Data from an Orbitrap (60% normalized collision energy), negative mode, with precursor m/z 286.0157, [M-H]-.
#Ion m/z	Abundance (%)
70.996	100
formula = C12H8F3NO2S
smiles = O=C(O)Cc1csc(-c2cccc(C(F)(F)F)c2)n1
